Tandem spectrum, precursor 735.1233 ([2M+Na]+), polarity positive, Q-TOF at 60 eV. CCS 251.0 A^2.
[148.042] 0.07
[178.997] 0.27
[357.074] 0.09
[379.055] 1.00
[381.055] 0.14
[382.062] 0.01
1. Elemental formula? C15H17FN2O3S2
2. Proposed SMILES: NS(=O)(=O)CC1CCCN(C(=O)c2cc3c(F)cccc3s2)C1
3. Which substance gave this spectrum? [1-(4-fluoro-1-benzothiophene-2-carbonyl)piperidin-3-yl]methanesulfonamide
